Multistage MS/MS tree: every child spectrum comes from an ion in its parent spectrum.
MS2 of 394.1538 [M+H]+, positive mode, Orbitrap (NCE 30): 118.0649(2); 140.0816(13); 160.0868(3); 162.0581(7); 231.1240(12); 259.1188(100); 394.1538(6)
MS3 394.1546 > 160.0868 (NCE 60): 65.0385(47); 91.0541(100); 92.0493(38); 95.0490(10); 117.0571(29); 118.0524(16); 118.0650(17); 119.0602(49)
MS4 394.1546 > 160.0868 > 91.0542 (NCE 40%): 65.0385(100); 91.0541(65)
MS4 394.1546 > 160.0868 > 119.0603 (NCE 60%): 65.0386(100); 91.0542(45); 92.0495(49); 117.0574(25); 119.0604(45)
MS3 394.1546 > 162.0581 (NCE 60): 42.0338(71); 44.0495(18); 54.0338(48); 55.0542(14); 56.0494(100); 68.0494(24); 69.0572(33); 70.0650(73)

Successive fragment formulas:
C17H24N5O4S+ -(C8H14N2O4S)-> C9H10N3+ -(C2H3N)-> C7H7N2+
C17H24N5O4S+ -(C11H12N4O2)-> C6H12NO2S+
FORMULA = C17H23N5O4S
SMILES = CC1N=C(C(=O)NCCN2CCS(=O)(=O)CC2)NN(c2ccccc2)C1=O
